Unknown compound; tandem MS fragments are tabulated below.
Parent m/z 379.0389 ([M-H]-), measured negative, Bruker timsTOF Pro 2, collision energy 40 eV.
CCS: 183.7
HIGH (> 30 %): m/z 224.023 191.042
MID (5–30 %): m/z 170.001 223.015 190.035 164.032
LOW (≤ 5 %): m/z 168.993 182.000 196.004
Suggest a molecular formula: C17H14F2N2O2S2. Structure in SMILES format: c1(NS(=O)(=O)Cc2ccccc2)ncc(Cc2ccc(F)c(F)c2)s1.
